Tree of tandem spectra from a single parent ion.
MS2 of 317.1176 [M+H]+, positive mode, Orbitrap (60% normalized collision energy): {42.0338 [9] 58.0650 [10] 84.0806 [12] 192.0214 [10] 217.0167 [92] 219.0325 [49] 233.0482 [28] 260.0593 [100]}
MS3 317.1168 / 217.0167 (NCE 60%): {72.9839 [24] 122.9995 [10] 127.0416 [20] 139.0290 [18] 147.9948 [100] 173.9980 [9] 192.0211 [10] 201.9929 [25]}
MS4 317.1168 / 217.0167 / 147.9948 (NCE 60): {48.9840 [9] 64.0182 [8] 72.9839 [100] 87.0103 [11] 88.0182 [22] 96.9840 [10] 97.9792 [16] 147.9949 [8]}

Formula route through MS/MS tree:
C16H18ClN4O+, minus C5H12N2 gives C11H6ClN2O+
What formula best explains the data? C16H17ClN4O
Please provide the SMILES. Cc1nc(N2CCN(C)CC2)c2oc3ccc(Cl)cc3c2n1
Name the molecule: H4 Receptor antagonist 1
